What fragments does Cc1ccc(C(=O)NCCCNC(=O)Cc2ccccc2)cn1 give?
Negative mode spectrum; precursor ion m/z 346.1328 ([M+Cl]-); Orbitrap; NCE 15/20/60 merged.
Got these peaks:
346.1324 | 1.00 / 310.1555 | 0.11 = C18H20N3O2- / 192.1135 | 0.03 = C10H14N3O- / 92.0498 | 0.02 = C6H6N-
